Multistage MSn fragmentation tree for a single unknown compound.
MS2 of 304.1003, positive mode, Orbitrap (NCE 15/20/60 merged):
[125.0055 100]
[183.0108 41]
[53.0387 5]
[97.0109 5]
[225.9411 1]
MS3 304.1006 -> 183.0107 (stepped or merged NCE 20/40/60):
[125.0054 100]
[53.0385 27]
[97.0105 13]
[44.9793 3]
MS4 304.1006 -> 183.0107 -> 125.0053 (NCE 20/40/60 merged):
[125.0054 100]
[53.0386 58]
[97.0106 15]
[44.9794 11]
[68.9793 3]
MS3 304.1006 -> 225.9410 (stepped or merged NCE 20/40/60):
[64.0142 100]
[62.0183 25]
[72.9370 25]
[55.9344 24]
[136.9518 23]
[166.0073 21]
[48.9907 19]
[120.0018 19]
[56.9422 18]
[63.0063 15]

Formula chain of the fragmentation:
C16H18NO3S+ -(C8H11N)-> C8H7O3S+ -(C2H2O2)-> C6H5OS+
adduct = [M+H]+
formula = C16H17NO3S
smiles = CCN(C(=O)COC(=O)c1ccc(C)s1)c1ccccc1
